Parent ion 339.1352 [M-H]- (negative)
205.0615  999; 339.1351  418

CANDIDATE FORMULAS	C19H20N2O4 (+0.5 ppm), C14H20F4N2O3 (+4.3 ppm), C15H26ClFO5 (-8.2 ppm); 64 CHNOPSFCl formulas within 10 ppm
FORMULA	C19H20N2O4
SMILES	O=C(NC(CO)Cc1ccccc1)c1ccc2c(c1)C(=O)NCCO2
INSTRUMENT	Bruker timsTOF Pro 2
COLLISION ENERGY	20 eV
CCS	188.9
